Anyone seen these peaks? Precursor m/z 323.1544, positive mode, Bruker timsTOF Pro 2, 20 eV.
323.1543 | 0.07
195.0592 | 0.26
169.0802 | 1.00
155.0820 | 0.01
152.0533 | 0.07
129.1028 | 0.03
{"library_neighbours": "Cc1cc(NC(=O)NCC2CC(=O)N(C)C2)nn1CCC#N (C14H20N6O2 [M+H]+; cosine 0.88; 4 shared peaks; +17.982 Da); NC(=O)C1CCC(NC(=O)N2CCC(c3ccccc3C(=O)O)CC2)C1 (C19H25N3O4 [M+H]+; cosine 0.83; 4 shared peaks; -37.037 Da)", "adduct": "[M+H]+", "formula": "C15H22N4O2S", "precursor_ion": "C15H23N4O2S+", "fragments": "195.0592 C9H11N2OS+; 169.0802 C8H13N2S+; 152.0533 C8H10NS+; 129.1028 C6H13N2O+", "smiles": "C1CCN(C(=O)NC2C(=O)NCCC2C)C1c1csc(C)n1"}
